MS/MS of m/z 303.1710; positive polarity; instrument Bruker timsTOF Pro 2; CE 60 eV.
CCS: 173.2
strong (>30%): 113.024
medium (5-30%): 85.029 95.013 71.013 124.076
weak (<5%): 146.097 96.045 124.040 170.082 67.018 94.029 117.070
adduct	[M+H]+
neutral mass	302.1630
candidate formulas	C17H22N2O3 (+2.3 ppm), C15H19FN6 (-6.0 ppm), C17H22F4 (-6.8 ppm); 21 CHNOPSFCl formulas within 10 ppm
formula	C17H22N2O3
fragments	146.097 C10H12N+; 124.076 C7H10NO+; 124.040 C6H6NO2+; 113.024 C5H5O3+; 96.045 C5H6NO+; 95.013 C5H3O2+; 85.029 C4H5O2+; 71.013 C3H3O2+
smiles	O=C(O)C1CC1C(=O)NCCCN1CCc2ccccc2C1
